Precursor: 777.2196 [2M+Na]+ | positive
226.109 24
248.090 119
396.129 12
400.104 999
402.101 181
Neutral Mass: 377.1142
Formula: C18H20ClN3O4
Instrument: Bruker timsTOF Pro 2
Collision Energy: 60 eV
Ccs: 252.6
